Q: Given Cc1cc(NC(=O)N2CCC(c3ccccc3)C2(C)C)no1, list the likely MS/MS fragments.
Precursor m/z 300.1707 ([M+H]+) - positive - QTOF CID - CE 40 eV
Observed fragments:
[91.055[14] = C7H7+, 99.056[9] = C4H7N2O+, 115.055[11] = C9H7+, 117.071[100] = C9H9+, 125.035[29] = C5H5N2O2+, 131.086[10] = C10H11+, 159.117[7] = C12H15+, 160.115[4]]
Ion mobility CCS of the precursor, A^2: 171.6
